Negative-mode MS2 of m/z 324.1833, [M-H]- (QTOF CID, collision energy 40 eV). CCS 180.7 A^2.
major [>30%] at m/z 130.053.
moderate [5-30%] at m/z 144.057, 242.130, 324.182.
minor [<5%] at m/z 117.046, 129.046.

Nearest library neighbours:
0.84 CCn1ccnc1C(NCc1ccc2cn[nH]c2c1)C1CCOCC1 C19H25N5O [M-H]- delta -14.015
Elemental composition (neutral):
C18H23N5O
Assigned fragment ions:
242.130 C14H16N3O-, 144.057 C8H6N3-, 130.053 C8H6N2-
Any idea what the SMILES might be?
Cn1ccnc1C(NCc1ccc2cn[nH]c2c1)C1CCOCC1
